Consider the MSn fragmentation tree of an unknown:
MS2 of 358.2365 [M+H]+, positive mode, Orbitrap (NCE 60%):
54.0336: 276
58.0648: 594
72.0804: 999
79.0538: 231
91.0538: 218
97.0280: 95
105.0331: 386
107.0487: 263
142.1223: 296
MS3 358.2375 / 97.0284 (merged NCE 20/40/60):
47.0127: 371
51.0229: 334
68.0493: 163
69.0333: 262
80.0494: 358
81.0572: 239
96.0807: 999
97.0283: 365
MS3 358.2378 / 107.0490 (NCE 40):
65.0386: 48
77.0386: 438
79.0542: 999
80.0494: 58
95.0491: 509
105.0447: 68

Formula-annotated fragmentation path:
C22H32NO3+, minus C17H27NO gives C5H5O2+
C22H32NO3+, minus C15H25NO2 gives C7H7O+
Which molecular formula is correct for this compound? C22H31NO3
Structural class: Benzenoids > Benzene and substituted derivatives
SMILES: CCN(CC)CC#CCOC(=O)C(O)(c1ccccc1)C1CCCCC1
What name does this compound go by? oxybutynin
